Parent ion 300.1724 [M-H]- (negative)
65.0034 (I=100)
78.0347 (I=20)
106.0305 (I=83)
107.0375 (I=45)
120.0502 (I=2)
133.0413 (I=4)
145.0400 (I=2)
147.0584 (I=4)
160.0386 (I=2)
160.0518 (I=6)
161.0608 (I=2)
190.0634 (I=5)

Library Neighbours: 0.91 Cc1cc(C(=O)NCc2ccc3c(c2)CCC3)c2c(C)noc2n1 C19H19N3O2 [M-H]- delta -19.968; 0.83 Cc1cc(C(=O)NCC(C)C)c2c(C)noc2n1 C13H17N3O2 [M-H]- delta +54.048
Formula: C17H23N3O2
Fragments: 190.0634 C9H8N3O2-; 160.0518 C8H6N3O-; 147.0584 C8H7N2O-; 133.0413 C7H5N2O-; 78.0347 C5H4N-; 65.0034 C4HO-
Smiles: o1nc(C)c2c(C(=O)NC3CCCCCCC3)cc(C)nc12
Name: N-cyclooctyl-3,6-dimethyl-[1,2]oxazolo[5,4-b]pyridine-4-carboxamide
Instrument: Bruker timsTOF Pro 2
Collision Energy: 60 eV
Ccs: 177.6
